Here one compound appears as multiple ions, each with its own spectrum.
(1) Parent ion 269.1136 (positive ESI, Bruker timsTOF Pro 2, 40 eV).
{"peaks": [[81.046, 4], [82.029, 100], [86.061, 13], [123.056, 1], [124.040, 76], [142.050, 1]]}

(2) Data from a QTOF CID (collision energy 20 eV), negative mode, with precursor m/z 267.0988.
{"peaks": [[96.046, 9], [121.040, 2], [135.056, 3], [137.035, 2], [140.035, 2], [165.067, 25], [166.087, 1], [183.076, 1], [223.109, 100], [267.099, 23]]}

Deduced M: 268.1063 from 269.1136 as [M+H]+, 268.1061 from 267.0988 as [M-H]-.
FORMULA: C12H16N2O5
FRAGMENTS: from the [M-H]- precursor, 223.109 C11H15N2O3-, 165.067 C8H9N2O2-, 135.056 C7H7N2O-, 96.046 C5H6NO-
NAME: 2-[4-(3,5-dimethyl-1,2-oxazole-4-carbonyl)morpholin-3-yl]acetic acid
SMILES: Cc1noc(C)c1C(=O)N1CCOCC1CC(=O)O
